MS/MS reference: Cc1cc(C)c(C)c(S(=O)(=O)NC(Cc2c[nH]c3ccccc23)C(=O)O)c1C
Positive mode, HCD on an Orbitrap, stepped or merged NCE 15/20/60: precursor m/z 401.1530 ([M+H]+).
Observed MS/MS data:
105.0696, 11 / 130.0651, 44 [C9H8N+] / 132.0807, 31 [C9H10N+] / 133.1011, 31 [C10H13+] / 146.0600, 10 / 157.0761, 9 [C10H9N2+] / 158.0839, 10 [C10H10N2+] / 159.0917, 100 [C10H11N2+] / 188.0708, 34 [C11H10NO2+] / 203.0817, 14 [C11H11N2O2+] / 221.0382, 9 [C10H9N2O2S+] / 355.1473, 10 [C20H23N2O2S+]
